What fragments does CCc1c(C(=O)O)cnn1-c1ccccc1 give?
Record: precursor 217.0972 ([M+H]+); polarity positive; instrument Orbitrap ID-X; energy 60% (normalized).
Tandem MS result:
51.0227; 11.8,
53.0383; 11.4,
77.0383; 38.7,
91.0539; 81.6,
95.0489; 100.0,
104.0492; 32.8,
105.0444; 20.8,
116.0492; 23.5,
117.0571; 53.7,
118.0649; 52.2,
128.0493; 9.4,
130.0649; 31.0,
131.0727; 10.5,
132.0805; 24.6,
144.0442; 9.3,
145.0759; 29.7,
157.0759; 30.6,
158.0837; 18.4,
171.0554; 12.4,
184.0632; 8.8
